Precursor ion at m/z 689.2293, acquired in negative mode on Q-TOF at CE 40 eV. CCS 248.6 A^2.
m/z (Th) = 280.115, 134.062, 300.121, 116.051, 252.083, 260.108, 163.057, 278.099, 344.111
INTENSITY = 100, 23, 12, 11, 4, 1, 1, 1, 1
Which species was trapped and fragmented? [2M-H]-. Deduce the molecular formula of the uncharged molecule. C19H17F2NO3. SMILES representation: O=C(O)Cc1cccc(C(=O)NC2(c3c(F)cccc3F)CCC2)c1.
